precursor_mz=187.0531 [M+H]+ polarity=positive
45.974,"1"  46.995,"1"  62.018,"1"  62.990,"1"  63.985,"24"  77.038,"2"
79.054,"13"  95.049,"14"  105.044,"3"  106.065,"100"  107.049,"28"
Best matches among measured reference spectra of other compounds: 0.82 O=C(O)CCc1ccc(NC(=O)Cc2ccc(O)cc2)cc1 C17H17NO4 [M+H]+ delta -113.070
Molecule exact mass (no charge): 186.0463
Which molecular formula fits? C7H10N2O2S
MS2 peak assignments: 106.065 C7H8N+, 79.054 C6H7+, 63.985 H2NOS+
Which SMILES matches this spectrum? NCc1ccc(S(N)(=O)=O)cc1
Give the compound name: mafenide
Instrument: Orbitrap ID-X
Which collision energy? 60% (normalized)
